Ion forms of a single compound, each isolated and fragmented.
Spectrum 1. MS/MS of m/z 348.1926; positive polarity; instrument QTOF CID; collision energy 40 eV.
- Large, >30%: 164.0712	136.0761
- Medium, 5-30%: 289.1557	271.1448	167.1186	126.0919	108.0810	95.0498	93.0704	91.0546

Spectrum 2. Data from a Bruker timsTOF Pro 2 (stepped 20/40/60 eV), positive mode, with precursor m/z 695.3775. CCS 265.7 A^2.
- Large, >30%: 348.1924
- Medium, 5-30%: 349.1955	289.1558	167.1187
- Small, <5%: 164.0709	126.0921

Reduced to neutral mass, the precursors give 347.1853 from 348.1926 as [M+H]+; 347.1851 from 695.3775 as [2M+H]+.
1. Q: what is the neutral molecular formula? C18H25N3O4
2. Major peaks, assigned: from the [M+H]+ precursor, 289.1557 C16H21N2O3+, 167.1186 C9H15N2O+, 164.0712 C9H10NO2+, 136.0761 C8H10NO+, 126.0919 C7H12NO+
3. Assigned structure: CNC(=O)C12CCOCC1CN(C(=O)c1cc(O)nc(C(C)C)c1)C2
